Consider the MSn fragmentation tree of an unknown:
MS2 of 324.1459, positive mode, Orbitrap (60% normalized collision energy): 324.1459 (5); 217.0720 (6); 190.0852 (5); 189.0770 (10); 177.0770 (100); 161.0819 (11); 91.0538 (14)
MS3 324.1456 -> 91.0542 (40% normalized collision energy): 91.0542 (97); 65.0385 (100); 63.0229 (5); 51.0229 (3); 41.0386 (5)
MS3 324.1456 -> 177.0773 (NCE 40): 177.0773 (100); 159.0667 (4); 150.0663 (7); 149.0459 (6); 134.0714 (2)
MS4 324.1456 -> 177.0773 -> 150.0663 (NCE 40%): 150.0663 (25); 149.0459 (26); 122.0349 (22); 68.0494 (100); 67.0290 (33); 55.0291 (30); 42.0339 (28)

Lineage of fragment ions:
C17H18N5O2+ -(C10H11N5O2)-> C7H7+
C17H18N5O2+ -(C9H9NO)-> C8H9N4O+ -(CHN)-> C7H8N3O+
Ion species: [M+H]+. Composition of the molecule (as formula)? C17H17N5O2. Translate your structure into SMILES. c12c(=O)n(CC(=O)NCc3ccccc3)cnc1nc1n2CCC1.
